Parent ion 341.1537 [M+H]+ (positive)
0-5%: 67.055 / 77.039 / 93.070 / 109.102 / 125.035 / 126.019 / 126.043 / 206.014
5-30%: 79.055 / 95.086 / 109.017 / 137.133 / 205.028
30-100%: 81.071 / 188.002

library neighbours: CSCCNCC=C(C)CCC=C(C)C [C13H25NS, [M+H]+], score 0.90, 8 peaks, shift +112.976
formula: C16H24N2O4S
precursor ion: C16H25N2O4S+
smiles: CC1(C)C2CCC1(C)C(NC(=O)c1coc(CS(C)(=O)=O)n1)C2
instrument: Bruker timsTOF Pro 2
collision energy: 40 eV
ccs: 184.9
